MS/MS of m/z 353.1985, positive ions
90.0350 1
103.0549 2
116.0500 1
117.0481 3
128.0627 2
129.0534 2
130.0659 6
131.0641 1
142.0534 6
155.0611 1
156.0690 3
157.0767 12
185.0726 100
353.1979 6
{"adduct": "[M+H]+", "candidate_formulas": "C20H24N4O2 (+3.7 ppm), C15H30FN2O4P (-4.3 ppm), C17H28N4O2S (-5.9 ppm), C19H28O6 (+7.5 ppm); 38 CHNOPSFCl formulas within 10 ppm", "formula": "C20H24N4O2", "precursor_ion": "C20H25N4O2+", "fragments": "185.0726 C11H9N2O+; 157.0767 C10H9N2+; 130.0659 C9H8N+", "smiles": "Cc1cnn(-c2ccc(C(=O)N3CCC(NC(=O)C4CC4)CC3)cc2)c1", "name": "N-{1-[4-(4-methyl-1H-pyrazol-1-yl)benzoyl]piperidin-4-yl}cyclopropanecarboxamide", "instrument": "Bruker timsTOF Pro 2", "collision_energy": "20/40/60 eV combined"}
